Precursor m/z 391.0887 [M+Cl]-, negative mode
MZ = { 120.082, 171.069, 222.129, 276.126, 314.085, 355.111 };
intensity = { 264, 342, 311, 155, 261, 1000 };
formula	C19H20N2O3S
neutral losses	ClH (hydrogen chloride) to 355.111
smiles	Cc1cc(C)cc(NS(=O)(=O)c2ccc(-c3c(C)noc3C)cc2)c1
name	4-(3,5-DIMETHYL-1,2-OXAZOL-4-YL)-N-(3,5-DIMETHYLPHENYL)BENZENE-1-SULFONAMIDE
instrument	Orbitrap ID-X, MSn scans merged into one pseudo-MS2
collision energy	stepped or merged NCE 15/20/40/60
